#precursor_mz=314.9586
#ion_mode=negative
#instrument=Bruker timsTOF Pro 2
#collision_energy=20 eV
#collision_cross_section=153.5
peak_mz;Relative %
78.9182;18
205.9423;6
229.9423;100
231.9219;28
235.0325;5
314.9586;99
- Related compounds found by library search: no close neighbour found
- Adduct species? [M-H]-
- Candidate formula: C11H7BrF2N2O2
- What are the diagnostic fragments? 78.9182 = bromide
- Predicted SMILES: Cc1cc(C(=O)Nc2cc(F)cc(F)c2Br)on1
- What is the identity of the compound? N-(2-bromo-3,5-difluorophenyl)-3-methyl-1,2-oxazole-5-carboxamide
